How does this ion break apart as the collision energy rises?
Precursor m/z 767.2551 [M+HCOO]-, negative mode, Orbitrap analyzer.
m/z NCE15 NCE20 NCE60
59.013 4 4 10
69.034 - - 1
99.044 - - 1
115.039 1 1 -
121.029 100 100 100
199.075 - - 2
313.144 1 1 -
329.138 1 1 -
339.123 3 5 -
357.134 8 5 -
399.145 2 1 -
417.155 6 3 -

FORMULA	C38H42O14
SMILES	C=C1C(OC(=O)c2ccccc2)C(O)C(=O)C(C)(C)C2OC2C(C)C(=O)C2(OC(C)=O)C(C1OC(=O)c1ccccc1)C(OC(C)=O)C(C)(O)C2O
NAME	Kansuinine B
MAIN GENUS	Euphorbia
